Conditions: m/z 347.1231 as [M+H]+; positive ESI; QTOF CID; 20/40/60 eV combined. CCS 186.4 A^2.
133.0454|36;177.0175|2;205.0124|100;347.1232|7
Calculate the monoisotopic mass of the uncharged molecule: 346.1151
From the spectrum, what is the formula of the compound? C18H19FN2O2S
The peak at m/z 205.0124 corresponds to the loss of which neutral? C7H14N2O
RDBE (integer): 10
Putative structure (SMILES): CN1CC(N(C)C(=O)c2ccc(-c3cccc(F)c3)s2)CCC1=O
Proper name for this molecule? 5-(3-fluorophenyl)-N-methyl-N-(1-methyl-6-oxopiperidin-3-yl)thiophene-2-carboxamide
